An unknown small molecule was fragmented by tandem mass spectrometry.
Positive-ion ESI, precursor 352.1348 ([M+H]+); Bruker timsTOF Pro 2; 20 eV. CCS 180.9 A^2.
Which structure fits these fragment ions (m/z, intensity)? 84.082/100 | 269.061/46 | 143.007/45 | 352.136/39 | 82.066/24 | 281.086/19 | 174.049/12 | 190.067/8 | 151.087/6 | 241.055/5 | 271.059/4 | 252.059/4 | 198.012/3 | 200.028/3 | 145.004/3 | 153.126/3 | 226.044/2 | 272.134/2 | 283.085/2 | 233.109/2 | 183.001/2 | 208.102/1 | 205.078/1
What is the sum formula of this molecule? C16H19ClFN5O. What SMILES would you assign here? CN(Cc1ccc(F)cc1Cl)C(=O)c1cn(C2CCNCC2)nn1.
